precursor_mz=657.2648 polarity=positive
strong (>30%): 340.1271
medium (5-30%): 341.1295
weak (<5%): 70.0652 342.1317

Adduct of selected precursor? [2M+Na]+
What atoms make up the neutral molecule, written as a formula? C16H19N3O4
What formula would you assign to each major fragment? 340.1271 C16H19N3NaO4+; 70.0652 C4H8N+
Diagnostic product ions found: 70.0652 = pyrrolinium (proline/pyrrolidine immonium)
Structure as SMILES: COc1ccc(OCCC(=O)N2CCCC2c2ncon2)cc1
Instrument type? Bruker timsTOF Pro 2
Energy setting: stepped 20/40/60 eV
CCS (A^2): 240.5
